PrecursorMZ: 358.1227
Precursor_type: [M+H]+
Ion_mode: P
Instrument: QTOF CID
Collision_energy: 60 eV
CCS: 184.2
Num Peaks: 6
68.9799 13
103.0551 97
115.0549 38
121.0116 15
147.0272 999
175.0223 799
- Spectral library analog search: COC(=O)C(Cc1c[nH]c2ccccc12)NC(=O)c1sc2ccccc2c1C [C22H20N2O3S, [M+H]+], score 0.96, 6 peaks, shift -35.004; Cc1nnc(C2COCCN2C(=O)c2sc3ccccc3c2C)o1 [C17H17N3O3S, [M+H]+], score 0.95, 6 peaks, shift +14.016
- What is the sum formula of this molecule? C18H19N3O3S
- Report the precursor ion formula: C18H20N3O3S+
- Neutral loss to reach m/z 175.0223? C8H13N3O2
- Structure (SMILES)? COC1CC(c2nnc(C)o2)N(C(=O)c2sc3ccccc3c2C)C1
